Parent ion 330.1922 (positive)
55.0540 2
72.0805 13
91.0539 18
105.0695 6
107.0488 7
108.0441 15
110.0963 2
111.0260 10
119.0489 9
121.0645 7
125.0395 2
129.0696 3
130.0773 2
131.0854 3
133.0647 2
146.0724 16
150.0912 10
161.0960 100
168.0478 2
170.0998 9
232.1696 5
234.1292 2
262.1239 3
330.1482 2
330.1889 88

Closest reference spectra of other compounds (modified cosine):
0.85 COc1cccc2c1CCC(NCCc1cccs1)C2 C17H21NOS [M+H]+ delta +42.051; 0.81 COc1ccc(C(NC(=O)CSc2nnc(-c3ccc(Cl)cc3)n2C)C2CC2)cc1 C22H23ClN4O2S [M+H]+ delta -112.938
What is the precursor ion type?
[M+H]+
Neutral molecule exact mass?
329.1852
What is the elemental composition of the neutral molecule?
C17H23N5O2
What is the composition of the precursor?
C17H24N5O2+
Main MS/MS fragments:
150.0912 C9H12NO+, 108.0441 C6H6NO+, 107.0488 C7H7O+, 72.0805 C4H10N+
Report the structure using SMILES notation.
CCc1cnc(N2CCC(N3CC(=O)N(C4CC4)C3=O)CC2)nc1
Instrument:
Orbitrap ID-X
Collision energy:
NCE 20/30/60 merged
